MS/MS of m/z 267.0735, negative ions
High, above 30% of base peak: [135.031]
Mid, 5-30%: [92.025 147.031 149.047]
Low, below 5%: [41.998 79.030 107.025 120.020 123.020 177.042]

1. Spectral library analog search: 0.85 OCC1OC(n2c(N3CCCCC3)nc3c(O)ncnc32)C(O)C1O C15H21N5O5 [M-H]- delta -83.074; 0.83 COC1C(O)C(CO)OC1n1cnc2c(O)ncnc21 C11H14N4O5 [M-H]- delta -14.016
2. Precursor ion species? [M-H]-
3. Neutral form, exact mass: 268.0808
4. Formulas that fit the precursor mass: C10H12N4O5 (0.0 ppm), C13H17ClN2S (+2.5 ppm), C12H19Cl2FO (+4.0 ppm), C7H13FN4O6 (-4.2 ppm), C5H12F4N4O4 (+4.9 ppm); 15 CHNOPSFCl formulas within 5 ppm
5. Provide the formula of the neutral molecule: C10H12N4O5
6. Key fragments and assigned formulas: 149.047 C6H5N4O-, 147.031 C6H3N4O-, 135.031 C5H3N4O-, 120.020 C5H2N3O-
7. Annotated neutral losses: C5H8O4 (an anhydropentose) to 135.031
8. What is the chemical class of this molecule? Pyrazolo3,4-dpyrimidine glycosides
9. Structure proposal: C1(O)C(O)C(CO)OC1n1ncc2c(O)ncnc21
10. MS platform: Orbitrap ID-X
11. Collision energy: NCE 60
